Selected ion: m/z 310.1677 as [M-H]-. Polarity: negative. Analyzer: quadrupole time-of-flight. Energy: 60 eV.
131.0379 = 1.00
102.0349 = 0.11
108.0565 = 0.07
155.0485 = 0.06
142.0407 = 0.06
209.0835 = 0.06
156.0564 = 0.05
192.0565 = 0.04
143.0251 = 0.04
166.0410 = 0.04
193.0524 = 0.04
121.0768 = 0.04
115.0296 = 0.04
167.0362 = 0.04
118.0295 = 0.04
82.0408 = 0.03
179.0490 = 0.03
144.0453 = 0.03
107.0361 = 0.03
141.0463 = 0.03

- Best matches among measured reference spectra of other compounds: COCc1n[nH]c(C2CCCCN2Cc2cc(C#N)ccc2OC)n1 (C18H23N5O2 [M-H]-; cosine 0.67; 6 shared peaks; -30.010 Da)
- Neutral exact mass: 311.1746
- Formula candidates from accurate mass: C17H21N5O (+1.2 ppm), C16H26ClN3O (-4.7 ppm), C12H21F4N5 (+5.4 ppm), C11H26ClN5O3 (+8.2 ppm), C14H25N5OS (-9.7 ppm); 20 CHNOPSFCl formulas within 10 ppm
- Top-ranked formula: C17H21N5O
- Which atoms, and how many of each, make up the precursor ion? C17H20N5O-
- Which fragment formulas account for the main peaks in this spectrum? 209.0835 C12H9N4-; 143.0251 C8H3N2O-; 121.0768 C7H9N2-; 118.0295 C7H4NO-; 115.0296 C7H3N2-; 108.0565 C5H6N3-; 102.0349 C7H4N-; 82.0408 C3H4N3-
- Structure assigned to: 4-methoxy-3-{[2-(5-methyl-1H-1,2,4-triazol-3-yl)piperidin-1-yl]methyl}benzonitrile
- Structural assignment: C1CCCN(Cc2cc(C#N)ccc2OC)C1c1n[nH]c(C)n1
